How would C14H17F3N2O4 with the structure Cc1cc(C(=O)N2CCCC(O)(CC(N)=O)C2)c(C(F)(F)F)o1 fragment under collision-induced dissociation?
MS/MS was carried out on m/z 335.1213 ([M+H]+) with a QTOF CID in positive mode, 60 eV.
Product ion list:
101.020 (100%) [C5H3F2+]
177.016 (100%) [C7H4F3O2+]
149.021 (76%) [C6H4F3O+]
121.026 (65%) [C5H4F3+]
127.019 (23%)
99.024 (20%)
75.004 (12%)
71.029 (8%)
134.024 (8%) [C7H4NO2+]
79.018 (6%) [C5H3O+]
77.038 (4%)
79.054 (4%) [C6H7+]
186.037 (3%)
159.025 (3%) [C7H5F2O2+]
96.081 (3%) [C6H10N+]
131.031 (2%) [C6H5F2O+]
Ion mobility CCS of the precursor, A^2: 167.9
